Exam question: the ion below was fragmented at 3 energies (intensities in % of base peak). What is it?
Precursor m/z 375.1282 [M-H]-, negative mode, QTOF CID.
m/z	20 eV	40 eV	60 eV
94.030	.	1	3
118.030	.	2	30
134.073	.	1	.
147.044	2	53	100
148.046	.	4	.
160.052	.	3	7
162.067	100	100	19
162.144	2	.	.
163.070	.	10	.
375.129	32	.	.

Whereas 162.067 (C8H8N3O-) is the most intense fragment under gentle conditions, 147.044 (C9H7O2-) prevails under harsh ones.
- Base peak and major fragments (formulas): 162.067 C8H8N3O-; 147.044 C9H7O2-; 118.030 C7H4NO-
- Which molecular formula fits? C18H18F2N4O3
- SMILES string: Cn1nc(-c2ccco2)cc1NC(=O)NCc1cccc(OCC(F)F)c1
